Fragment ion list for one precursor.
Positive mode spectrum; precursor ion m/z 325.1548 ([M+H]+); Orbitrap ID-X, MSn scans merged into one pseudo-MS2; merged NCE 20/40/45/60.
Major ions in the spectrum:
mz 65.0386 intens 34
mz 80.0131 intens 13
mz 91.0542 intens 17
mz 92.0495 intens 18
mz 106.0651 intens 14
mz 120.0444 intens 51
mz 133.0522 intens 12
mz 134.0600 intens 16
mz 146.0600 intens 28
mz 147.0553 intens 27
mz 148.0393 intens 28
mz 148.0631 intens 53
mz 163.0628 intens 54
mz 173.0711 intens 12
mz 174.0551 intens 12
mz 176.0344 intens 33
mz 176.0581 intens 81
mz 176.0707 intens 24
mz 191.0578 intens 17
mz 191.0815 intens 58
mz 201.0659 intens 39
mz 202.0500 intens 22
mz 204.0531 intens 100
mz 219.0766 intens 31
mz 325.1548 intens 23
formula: C19H20N2O3
smiles: COc1ccc2c(c1OC)C(C)=NC(Cc1ccccc1)C(=O)N2
